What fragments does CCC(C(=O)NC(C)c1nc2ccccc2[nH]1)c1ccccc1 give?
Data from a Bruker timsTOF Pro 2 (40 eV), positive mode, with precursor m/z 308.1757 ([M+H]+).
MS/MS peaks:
+ 0-5%:
119.061
++ 5-30%:
92.050 / 119.086
+++ 30-100%:
91.055 / 145.077
Ion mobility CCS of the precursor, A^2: 177.2
